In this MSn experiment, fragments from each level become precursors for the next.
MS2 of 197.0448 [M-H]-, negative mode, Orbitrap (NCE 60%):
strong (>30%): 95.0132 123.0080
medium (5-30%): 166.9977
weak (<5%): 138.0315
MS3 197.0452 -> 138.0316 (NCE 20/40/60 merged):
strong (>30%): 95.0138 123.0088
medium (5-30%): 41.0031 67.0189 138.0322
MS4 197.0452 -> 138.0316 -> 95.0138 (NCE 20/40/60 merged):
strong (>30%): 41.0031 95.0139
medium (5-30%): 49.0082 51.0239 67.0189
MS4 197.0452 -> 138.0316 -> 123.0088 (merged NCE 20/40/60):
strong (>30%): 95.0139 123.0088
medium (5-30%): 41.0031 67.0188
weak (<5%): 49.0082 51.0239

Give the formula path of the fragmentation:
C9H9O5- -(C2H3O2)-> C7H6O3- -(C2H3O)-> C5H3O2-
C9H9O5- -(C2H3O2)-> C7H6O3- -(CH3)-> C6H3O3-
1. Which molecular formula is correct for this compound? C9H10O5
2. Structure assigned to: 2-Hydroxy-3,4-dimethoxybenzoic acid
3. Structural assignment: COc1ccc(C(=O)O)c(O)c1OC
